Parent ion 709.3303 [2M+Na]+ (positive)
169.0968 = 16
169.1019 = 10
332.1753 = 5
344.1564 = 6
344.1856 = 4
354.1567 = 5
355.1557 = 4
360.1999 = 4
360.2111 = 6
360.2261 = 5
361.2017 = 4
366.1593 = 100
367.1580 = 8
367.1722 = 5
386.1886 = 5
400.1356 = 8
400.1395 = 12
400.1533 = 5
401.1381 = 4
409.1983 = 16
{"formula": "C19H22FN3O2", "precursor_ion": "C38H44F2N6NaO4+", "fragments": "366.1593 C19H22FN3NaO2+", "groups": "amide; aniline nitrogen; benzene ring; aryl fluoride", "smiles": "c1(NCC(=O)N(CC)c2ccc(F)cc2)ccc(C(=O)N(C)C)cc1", "instrument": "Bruker timsTOF Pro 2", "collision_energy": "20 eV", "ccs": "271.4"}
